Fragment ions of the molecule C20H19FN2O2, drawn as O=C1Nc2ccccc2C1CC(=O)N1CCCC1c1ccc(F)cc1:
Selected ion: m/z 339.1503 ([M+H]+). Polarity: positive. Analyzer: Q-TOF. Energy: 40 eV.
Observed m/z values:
BIG PEAKS (above 30% of base peak): 146.061 [C9H8NO+] / 149.077 [C10H10F+]
MID-SIZE PEAKS (5-30%): 109.046 [C7H6F+] / 128.051
SMALL PEAKS (below 5%): 129.071 / 132.045 / 166.103 [C10H13FN+]
Ion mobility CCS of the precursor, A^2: 175.2
